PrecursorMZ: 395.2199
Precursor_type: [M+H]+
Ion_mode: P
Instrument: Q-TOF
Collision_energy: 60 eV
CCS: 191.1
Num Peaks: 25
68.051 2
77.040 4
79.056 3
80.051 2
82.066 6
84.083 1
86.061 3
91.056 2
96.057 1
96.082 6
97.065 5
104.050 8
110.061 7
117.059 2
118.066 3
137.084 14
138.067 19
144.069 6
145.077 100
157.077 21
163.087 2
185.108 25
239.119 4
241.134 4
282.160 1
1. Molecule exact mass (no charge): 394.2117
2. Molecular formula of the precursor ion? C21H27N6O2+
3. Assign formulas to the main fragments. 185.108 C12H13N2+; 157.077 C10H9N2+; 145.077 C9H9N2+; 138.067 C6H8N3O+; 137.084 C6H9N4+
4. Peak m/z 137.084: C6H9N4+
5. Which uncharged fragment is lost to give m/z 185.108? C9H14N4O2
6. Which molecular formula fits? C21H26N6O2
7. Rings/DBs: 12
8. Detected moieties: amide; alcohol; benzene ring; imidazole
9. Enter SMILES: Cn1cc(CCC(=O)NC2CC(Cn3ccnc3-c3ccccc3)CC2O)nn1
